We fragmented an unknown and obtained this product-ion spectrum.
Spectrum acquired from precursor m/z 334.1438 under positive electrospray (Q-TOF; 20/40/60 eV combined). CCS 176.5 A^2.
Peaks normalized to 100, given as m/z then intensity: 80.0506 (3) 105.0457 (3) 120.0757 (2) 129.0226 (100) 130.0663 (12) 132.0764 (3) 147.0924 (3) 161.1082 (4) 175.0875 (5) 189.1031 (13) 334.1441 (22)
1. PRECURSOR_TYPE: [M+H]+
2. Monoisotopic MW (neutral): 333.1356
3. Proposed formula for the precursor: C16H21ClN5O+
4. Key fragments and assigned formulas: 189.1031 C11H13N2O+, 130.0663 C9H8N+, 129.0226 C5H6ClN2+
5. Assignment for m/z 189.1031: C11H13N2O+
6. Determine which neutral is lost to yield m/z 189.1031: C5H8ClN3
7. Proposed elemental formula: C16H20ClN5O
8. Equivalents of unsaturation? 9
9. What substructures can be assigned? lactam, secondary amine, pyridine, pyrazole, aryl chloride
10. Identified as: (4S,5R)-4-({[(4-chloro-1-methyl-1H-pyrazol-5-yl)methyl]amino}methyl)-1-methyl-5-(pyridin-4-yl)pyrrolidin-2-one
11. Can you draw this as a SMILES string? CN1C(=O)CC(CNCc2c(Cl)cnn2C)C1c1ccncc1
